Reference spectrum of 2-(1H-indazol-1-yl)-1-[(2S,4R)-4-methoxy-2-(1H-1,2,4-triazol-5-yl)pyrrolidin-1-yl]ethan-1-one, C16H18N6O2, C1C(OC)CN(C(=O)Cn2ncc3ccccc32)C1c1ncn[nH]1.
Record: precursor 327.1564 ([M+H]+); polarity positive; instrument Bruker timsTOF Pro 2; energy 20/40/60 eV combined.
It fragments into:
77.040 8 C6H5+
86.061 3 C4H8NO+
100.077 6 C5H10NO+
103.055 13
104.051 10
120.057 6 C6H6N3+
131.061 100 C8H7N2+
137.083 2 C6H9N4+
169.109 27 C7H13N4O+
181.110 15 C8H13N4O+
209.104 3 C9H13N4O2+
232.109 9 C12H14N3O2+
327.157 58 C16H19N6O2+
